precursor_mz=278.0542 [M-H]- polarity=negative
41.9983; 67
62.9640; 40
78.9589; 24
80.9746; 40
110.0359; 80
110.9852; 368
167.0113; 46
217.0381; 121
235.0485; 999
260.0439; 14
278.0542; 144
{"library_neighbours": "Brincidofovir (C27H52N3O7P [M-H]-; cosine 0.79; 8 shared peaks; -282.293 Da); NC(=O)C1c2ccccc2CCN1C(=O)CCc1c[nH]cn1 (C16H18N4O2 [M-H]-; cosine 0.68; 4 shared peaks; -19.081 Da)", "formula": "C8H14N3O6P", "fragments": "235.0485 C7H12N2O5P-; 217.0381 C7H10N2O4P-; 110.9852 CH4O4P-; 110.0359 C4H4N3O-; 41.9983 CNO-", "class": "Organoheterocyclic compounds > Diazines > Pyrimidines and pyrimidine derivatives", "smiles": "OCC(Cn1ccc(N)nc1=O)OCP(=O)(O)O", "name": "Cidofovir", "instrument": "Orbitrap ID-X", "collision_energy": "NCE 30"}
